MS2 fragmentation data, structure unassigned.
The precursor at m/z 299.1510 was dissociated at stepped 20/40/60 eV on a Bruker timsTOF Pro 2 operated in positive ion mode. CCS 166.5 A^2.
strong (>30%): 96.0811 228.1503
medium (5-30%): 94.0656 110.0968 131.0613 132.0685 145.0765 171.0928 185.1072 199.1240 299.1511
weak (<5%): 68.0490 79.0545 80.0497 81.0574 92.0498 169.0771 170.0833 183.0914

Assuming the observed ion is [M+H-NH3]+, M is 299.1510 + 16.0193 = 315.1703 Da.
The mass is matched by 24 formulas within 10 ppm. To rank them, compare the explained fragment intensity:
C16H21N5O2 +2.4 ppm, 100%
C11H19F2N9 -9.1 ppm, 98%
C13H22FN5O3 -1.3 ppm, 86%
C14H26N3O3P -2.9 ppm, 86%
C9H26N5O5P +9.9 ppm, 85%
Top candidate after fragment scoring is C16H21N5O2 at +2.4 ppm with RDBE 9.
Assigned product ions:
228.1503 C14H18N3+, loss of C2HNO2
199.1240 C13H15N2+, loss of C3H4N2O2
145.0765 C9H9N2+, loss of C7H10N2O2
132.0685 C8H8N2+, loss of C8H11N2O2
131.0613 C8H7N2+, loss of C8H12N2O2
96.0811 C6H10N+, loss of C10H9N3O2
94.0656 C6H8N+, loss of C10H11N3O2
Possible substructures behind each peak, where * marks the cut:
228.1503 *CN1CCC(Cc2nc3ccccc3[nH]2)CC1
199.1240 *CCC(CC*)Cc1nc2ccccc2[nH]1
145.0765 *C(*)Cc1nc2ccccc2[nH]1
132.0685 *Cc1nc2ccccc2[nH]1
Assigned: (2-{4-[(1H-1,3-benzodiazol-2-yl)methyl]piperidin-1-yl}acetyl)urea / C16H21N5O2 / NC(=O)NC(=O)CN1CCC(Cc2nc3ccccc3[nH]2)CC1
